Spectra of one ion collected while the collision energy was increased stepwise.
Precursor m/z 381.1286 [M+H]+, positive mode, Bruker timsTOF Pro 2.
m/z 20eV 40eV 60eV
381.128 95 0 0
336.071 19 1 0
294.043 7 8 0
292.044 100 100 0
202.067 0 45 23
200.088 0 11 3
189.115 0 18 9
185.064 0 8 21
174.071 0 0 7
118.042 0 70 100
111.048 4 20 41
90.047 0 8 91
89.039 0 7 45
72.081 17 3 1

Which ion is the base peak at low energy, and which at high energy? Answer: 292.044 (C14H11FNO3S+) and 118.042 (C8H6O+), respectively.
FRAGMENTS	336.071 C16H15FNO4S+; 292.044 C14H11FNO3S+; 189.115 C12H15NO+; 118.042 C8H6O+; 90.047 C7H6+; 89.039 C7H5+; 72.081 C4H10N+
FORMULA	C18H21FN2O4S
SMILES	CCN(CCO)C(=O)c1cc(S(=O)(=O)Nc2ccc(F)cc2)ccc1C
